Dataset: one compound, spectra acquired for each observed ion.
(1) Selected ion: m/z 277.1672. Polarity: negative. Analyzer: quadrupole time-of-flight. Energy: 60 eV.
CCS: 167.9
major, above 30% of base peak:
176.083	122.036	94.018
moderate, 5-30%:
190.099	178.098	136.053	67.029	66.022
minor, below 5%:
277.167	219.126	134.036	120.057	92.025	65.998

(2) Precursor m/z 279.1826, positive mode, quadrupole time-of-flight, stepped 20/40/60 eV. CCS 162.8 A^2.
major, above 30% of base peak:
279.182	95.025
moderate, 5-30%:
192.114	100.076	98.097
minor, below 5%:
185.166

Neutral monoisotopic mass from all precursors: 278.1745 from 277.1672 as [M-H]-, 278.1753 from 279.1826 as [M+H]+.
Which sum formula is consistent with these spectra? C14H22N4O2. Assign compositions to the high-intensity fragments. from the [M+H]+ precursor, 192.114 C10H14N3O+; 185.166 C10H21N2O+; 100.076 C5H10NO+; 98.097 C6H12N+; 95.025 C4H3N2O+. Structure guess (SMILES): O=C(c1cn[nH]c1)N1CCCC(CN2CCOCC2)C1.
